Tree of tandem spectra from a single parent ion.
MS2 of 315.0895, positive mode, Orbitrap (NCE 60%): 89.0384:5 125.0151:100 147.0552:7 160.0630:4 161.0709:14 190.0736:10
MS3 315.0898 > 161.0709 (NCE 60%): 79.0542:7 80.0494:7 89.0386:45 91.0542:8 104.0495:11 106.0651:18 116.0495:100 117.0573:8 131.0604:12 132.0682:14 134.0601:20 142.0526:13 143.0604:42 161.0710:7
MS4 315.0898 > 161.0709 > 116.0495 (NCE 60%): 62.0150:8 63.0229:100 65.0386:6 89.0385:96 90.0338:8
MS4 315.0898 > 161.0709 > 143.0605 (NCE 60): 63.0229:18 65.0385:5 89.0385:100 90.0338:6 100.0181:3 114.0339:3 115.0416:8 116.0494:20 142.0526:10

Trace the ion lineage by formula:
C17H16ClN2O2+ -(C8H7ClO)-> C9H9N2O+ -(CH3NO)-> C8H6N+
C17H16ClN2O2+ -(C8H7ClO)-> C9H9N2O+ -(H2O)-> C9H7N2+
ADDUCT: [M+H]+
FORMULA: C17H15ClN2O2
SMILES: COc1cc(N)c2nc(OCc3cccc(Cl)c3)ccc2c1
NAME: 2-[(3-chlorobenzyl)oxy]-6-methoxy-8-quinolinylamine
